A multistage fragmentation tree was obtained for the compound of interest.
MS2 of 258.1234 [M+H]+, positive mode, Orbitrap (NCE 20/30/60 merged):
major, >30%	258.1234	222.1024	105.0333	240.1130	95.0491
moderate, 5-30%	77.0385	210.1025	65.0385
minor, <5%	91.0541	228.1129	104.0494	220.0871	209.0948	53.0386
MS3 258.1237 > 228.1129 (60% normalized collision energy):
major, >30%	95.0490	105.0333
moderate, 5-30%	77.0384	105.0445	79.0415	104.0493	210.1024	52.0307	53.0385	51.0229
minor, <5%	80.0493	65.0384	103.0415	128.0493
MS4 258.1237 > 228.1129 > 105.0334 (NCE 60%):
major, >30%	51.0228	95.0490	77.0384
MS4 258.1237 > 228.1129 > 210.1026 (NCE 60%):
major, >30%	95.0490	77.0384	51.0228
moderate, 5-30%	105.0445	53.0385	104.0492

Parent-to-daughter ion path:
C14H16N3O2+ -(CH2O)-> C13H14N3O+ -(C6H9N3)-> C7H5O+
C14H16N3O2+ -(CH2O)-> C13H14N3O+ -(H2O)-> C13H12N3+
{"formula": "C14H15N3O2", "smiles": "O=C(Nc1cc(C2CCCO2)n[nH]1)c1ccccc1", "name": "N-[3-(oxolan-2-yl)-1H-pyrazol-5-yl]benzamide"}
